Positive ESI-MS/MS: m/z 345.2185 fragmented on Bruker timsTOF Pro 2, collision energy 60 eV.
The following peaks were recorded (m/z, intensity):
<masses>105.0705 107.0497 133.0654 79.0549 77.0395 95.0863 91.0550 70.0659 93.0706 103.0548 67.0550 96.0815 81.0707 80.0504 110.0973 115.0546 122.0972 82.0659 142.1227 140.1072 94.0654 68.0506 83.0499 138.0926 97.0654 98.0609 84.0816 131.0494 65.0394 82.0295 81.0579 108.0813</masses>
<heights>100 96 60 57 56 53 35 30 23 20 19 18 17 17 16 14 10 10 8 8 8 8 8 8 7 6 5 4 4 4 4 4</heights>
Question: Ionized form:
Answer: [M+H]+
Question: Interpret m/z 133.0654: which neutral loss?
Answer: C11H20N2O2
Question: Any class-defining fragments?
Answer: 91.0550 = benzyl/tropylium, 77.0395 = phenyl, 70.0659 = pyrrolinium (proline/pyrrolidine immonium)
Question: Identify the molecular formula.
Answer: C20H28N2O3
Question: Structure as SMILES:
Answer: C1(NC(=O)N2CCC(C3CCOC3)C2)CC1c1ccc(OCC)cc1
